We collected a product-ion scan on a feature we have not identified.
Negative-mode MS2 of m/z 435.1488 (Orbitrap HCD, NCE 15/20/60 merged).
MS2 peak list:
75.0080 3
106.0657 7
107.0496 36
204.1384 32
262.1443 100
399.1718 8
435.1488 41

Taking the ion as [M+Cl]-, the neutral mass is 435.1488 - 34.9694 = 400.1794 Da.
Mass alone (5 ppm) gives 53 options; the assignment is C22H25FN2O4, error -1.1 ppm, RDBE 11.
Explained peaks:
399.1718 C22H24FN2O4-, loss of hydrogen chloride (ClH)
262.1443 C15H20NO3-, loss of C7H5ClFNO
204.1384 C13H18NO-, loss of C9H7ClFNO3
107.0496 C7H7O-, loss of C15H18ClFN2O3
106.0657 C7H8N-, loss of C15H17ClFNO4
Structural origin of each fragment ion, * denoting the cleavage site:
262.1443 *OC1CCCC(NC(=O)COc2cccc(C)c2)C1
107.0496 *Oc1cccc(C)c1
Structure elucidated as Cc1cccc(OCC(=O)NC2CCCC(OC(=O)Nc3ccc(F)cc3)C2)c1; its formula is C22H25FN2O4.
